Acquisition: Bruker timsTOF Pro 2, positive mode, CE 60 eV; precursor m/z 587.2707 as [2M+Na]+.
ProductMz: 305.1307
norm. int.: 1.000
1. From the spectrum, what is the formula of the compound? C14H22N2O2S
